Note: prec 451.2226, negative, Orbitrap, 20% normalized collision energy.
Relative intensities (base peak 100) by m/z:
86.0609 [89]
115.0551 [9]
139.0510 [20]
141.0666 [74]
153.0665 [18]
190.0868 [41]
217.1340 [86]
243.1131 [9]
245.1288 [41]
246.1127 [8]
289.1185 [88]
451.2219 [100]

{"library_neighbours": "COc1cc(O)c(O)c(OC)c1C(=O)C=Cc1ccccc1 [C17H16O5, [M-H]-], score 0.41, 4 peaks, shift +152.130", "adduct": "[M-H]-", "candidate_formulas": "C20H33N6O4P (-0.5 ppm), C17H37ClF3N4O2P (+0.9 ppm), C26H32N2O5 (-2.8 ppm), C18H33FN4O8 (+3.6 ppm); 71 CHNOPSFCl formulas within 5 ppm", "formula": "C26H32N2O5", "fragments": "289.1185 C15H17N2O4-, 217.1340 C13H17N2O-, 86.0609 C4H8NO-", "rdbe": "12", "smiles": "CCOC(=O)C(CCc1ccccc1)NC(C)C(=O)N(CC(=O)O)C1Cc2ccccc2C1", "name": "Delapril"}
